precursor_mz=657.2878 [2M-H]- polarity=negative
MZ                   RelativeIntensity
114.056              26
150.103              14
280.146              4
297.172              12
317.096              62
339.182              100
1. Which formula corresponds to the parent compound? C16H19N5O3
2. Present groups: amide, lactam, methoxy, benzene ring
3. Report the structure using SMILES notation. c1(C)nc(NC(=O)C2CC(=O)N(Cc3ccc(OC)cc3)C2)n[nH]1
4. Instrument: Bruker timsTOF Pro 2
5. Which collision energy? 20/40/60 eV combined
6. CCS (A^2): 251.2
